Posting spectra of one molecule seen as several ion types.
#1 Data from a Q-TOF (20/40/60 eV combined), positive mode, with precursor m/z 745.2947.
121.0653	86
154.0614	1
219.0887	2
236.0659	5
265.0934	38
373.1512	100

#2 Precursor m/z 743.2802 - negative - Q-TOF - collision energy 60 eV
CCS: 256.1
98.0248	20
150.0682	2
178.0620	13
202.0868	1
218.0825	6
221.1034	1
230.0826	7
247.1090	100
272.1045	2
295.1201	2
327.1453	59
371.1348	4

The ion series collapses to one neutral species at 372.1437 from 745.2947 as [2M+H]+, 372.1437 from 743.2802 as [2M-H]-.
Formula: C18H20N4O5
Fragments: from the [2M+H]+ precursor, 373.1512 C18H21N4O5+; 265.0934 C11H13N4O4+; 236.0659 C10H10N3O4+; 121.0653 C8H9O+
Name: 2-(3-{1-[(4-methoxyphenyl)methyl]-5-oxopyrrolidine-3-amido}-1H-pyrazol-1-yl)acetic acid
Smiles: COc1ccc(CN2CC(C(=O)Nc3ccn(CC(=O)O)n3)CC2=O)cc1
